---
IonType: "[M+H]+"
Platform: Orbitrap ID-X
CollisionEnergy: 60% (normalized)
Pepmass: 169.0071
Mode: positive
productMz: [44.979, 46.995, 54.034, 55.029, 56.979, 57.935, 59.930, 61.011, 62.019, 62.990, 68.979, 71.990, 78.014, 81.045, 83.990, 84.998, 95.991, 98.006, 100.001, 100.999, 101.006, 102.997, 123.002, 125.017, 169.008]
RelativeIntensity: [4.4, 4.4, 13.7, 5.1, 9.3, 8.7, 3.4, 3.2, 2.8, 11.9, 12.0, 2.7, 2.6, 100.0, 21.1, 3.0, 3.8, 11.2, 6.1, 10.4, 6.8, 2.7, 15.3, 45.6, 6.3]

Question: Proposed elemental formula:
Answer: C6H4N2O2S
Question: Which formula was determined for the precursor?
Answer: C6H5N2O2S+
Question: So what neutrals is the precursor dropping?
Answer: CO2 (carbon dioxide) to 125.017; CH2O2 (formic acid (or H2O + CO)) to 123.002
Question: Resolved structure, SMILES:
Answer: O=C(O)c1csc2nccn12
